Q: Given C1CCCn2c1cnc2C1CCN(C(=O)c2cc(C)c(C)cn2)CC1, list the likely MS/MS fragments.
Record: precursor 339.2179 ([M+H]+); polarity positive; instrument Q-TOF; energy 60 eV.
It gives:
large | 106.066 [C7H8N+]
medium | 77.040 [C6H5+]	79.055	147.092 [C9H11N2+]	149.108 [C9H13N2+]	161.108 [C10H13N2+]	189.140 [C12H17N2+]
small | 123.092 [C7H11N2+]	124.077	135.093 [C8H11N2+]	232.146 [C13H18N3O+]
CCS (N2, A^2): 183.3
